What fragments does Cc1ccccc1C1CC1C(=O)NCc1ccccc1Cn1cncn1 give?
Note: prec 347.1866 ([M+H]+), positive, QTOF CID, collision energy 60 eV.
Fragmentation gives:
91.054:44 93.070:14 115.054:68 116.062:40 120.081:33 131.086:28 141.070:63 144.058:100
CCS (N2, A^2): 187.7
